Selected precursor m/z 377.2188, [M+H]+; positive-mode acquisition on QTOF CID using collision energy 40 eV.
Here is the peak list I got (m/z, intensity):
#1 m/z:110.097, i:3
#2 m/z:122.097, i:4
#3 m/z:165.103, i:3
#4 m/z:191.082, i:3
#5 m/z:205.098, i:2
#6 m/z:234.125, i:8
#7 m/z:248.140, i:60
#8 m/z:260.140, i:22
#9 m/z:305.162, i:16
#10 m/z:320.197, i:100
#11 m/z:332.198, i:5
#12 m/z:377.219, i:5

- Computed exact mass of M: 376.2111
- What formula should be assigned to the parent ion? C19H29N4O4+
- Annotated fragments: 332.198 C18H26N3O3+; 320.197 C17H26N3O3+; 305.162 C15H21N4O3+; 260.140 C14H18N3O2+; 248.140 C13H18N3O2+; 234.125 C12H16N3O2+; 122.097 C8H12N+
- Which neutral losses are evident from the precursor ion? CH3NO (formamide (or NH3 + CO)) to 332.198
- Which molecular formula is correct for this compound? C19H28N4O4
- Does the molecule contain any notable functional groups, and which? amide; lactam; tertiary amine; piperidine; morpholine
- Annotated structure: CC1(C)COCCN1C(=O)c1cnc(C2CCN(C3CCNC3=O)CC2)o1
- Proposed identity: 3-{4-[5-(3,3-dimethylmorpholine-4-carbonyl)-1,3-oxazol-2-yl]piperidin-1-yl}pyrrolidin-2-one
